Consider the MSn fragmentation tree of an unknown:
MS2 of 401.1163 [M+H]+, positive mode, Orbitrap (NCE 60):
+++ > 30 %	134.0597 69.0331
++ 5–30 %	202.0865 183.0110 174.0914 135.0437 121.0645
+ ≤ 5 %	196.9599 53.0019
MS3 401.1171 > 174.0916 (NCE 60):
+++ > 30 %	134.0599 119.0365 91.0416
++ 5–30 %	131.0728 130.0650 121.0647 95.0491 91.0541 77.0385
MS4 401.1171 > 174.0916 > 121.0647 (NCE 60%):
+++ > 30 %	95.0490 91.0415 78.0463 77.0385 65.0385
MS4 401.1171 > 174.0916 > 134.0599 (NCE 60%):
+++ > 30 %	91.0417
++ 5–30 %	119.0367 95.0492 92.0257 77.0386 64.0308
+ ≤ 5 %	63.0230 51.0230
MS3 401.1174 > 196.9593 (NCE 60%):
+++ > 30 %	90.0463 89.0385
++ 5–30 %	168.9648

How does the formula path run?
C20H21N2O5S+ -(C9H9NO4S)-> C11H12NO+ -(C3H3N)-> C8H9O+
C20H21N2O5S+ -(C9H9NO4S)-> C11H12NO+ -(C3H4)-> C8H8NO+
1. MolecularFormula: C20H20N2O5S
2. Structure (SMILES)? COc1ccc(-c2nc(CCNC(=O)c3cccc(S(C)(=O)=O)c3)co2)cc1
